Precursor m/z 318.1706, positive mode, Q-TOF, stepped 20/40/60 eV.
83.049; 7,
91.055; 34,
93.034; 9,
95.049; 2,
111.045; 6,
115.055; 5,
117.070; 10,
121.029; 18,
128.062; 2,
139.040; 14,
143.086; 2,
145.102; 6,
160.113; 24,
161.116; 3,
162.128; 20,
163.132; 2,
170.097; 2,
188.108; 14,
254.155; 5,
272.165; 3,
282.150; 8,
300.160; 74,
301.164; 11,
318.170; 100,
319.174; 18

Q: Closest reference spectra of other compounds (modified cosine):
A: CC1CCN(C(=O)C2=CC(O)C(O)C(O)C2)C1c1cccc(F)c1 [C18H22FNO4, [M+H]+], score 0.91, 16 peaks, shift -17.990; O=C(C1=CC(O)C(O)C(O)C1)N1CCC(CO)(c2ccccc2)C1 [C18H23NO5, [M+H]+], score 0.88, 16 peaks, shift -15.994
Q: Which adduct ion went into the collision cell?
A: [M+H]+
Q: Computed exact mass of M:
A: 317.1627
Q: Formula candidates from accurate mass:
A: C18H23NO4 (+1.9 ppm), C11H20FN7O3 (+6.8 ppm), C16H22F3NO2 (+9.6 ppm); 26 CHNOPSFCl formulas within 10 ppm
Q: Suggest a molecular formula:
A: C18H23NO4
Q: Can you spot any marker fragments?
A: 91.055 = benzyl/tropylium
Q: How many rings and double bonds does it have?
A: 8
Q: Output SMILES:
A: O=C(C1=CC(O)C(O)C(O)C1)N1CCCC1Cc1ccccc1
